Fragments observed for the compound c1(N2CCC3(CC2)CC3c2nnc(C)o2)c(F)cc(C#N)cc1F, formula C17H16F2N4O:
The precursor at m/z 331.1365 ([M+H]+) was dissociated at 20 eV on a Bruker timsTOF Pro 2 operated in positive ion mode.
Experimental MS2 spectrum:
331.1369 100
165.1031 69
177.1029 20
233.0889 8
257.0883 7
167.0422 7
244.0682 6
106.0658 4
289.1261 4
111.0563 4
135.0921 4
272.0988 4
